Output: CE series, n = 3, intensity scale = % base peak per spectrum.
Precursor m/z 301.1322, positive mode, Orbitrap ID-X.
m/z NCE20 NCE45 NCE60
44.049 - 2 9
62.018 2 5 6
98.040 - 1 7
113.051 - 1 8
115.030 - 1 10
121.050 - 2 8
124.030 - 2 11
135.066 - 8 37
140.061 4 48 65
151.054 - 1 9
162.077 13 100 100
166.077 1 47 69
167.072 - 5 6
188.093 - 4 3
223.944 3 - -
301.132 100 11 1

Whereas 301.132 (C13H14FN8+) is the most intense fragment under gentle conditions, 162.077 (C7H8N5+) prevails under harsh ones.
Question: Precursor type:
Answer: [M+H]+
Question: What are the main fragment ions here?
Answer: 166.077 C8H9FN3+, 162.077 C7H8N5+, 140.061 C6H7FN3+, 135.066 C6H7N4+, 124.030 C5H3FN3+
Question: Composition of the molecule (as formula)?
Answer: C13H13FN8
Question: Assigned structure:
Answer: Fc1cnc(N2CCN(c3ncnc4nc[nH]c34)CC2)nc1
